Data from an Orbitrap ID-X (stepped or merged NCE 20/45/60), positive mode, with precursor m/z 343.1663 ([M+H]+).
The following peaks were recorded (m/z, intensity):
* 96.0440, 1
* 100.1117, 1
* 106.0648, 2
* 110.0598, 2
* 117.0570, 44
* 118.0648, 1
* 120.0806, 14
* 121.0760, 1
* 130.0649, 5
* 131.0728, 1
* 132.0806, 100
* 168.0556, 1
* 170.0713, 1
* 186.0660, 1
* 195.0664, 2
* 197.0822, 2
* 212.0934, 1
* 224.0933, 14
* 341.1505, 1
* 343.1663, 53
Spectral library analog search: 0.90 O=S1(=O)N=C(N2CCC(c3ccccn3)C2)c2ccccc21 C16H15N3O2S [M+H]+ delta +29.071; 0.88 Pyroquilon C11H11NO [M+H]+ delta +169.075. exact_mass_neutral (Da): 342.1593. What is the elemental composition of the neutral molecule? C20H18N6. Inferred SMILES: c1ccc(-n2ncc3c(N4CCC(c5ccccn5)C4)ncnc32)cc1.
